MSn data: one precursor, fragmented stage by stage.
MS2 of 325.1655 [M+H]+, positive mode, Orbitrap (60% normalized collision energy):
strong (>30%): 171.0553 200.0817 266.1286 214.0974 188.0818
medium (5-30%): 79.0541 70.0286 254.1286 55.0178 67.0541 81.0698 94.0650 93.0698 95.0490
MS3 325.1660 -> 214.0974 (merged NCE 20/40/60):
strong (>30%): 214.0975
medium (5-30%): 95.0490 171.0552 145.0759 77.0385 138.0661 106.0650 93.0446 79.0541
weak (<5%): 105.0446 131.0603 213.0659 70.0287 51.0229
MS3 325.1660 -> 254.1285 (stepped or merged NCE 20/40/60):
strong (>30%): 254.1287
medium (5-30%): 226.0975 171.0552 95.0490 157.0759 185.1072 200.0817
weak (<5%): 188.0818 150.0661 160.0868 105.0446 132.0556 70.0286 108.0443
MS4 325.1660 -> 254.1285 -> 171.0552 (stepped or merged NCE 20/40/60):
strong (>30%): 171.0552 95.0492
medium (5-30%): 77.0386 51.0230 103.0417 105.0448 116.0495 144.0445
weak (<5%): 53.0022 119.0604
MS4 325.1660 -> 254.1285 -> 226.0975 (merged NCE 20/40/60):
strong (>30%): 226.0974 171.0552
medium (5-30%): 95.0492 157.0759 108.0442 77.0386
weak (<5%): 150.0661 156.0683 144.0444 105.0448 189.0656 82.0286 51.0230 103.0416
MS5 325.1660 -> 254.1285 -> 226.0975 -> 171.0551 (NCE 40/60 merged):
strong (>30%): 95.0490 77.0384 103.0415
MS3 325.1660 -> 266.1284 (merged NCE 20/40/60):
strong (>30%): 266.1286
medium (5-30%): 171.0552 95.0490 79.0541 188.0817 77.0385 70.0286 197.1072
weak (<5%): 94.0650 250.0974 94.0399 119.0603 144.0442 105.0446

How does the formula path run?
C18H21N4O2+ -(C6H9NO)-> C12H12N3O+
C18H21N4O2+ -(C3H5NO)-> C15H16N3O+ -(C5H9N)-> C10H7N2O+
C18H21N4O2+ -(C3H5NO)-> C15H16N3O+ -(C2H4)-> C13H12N3O+ -(C3H5N)-> C10H7N2O+
C18H21N4O2+ -(C2H5NO)-> C16H16N3O+
FORMULA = C18H20N4O2
SMILES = O=C1CC2(CCCN(c3nccc(Oc4ccccc4)n3)C2)CN1
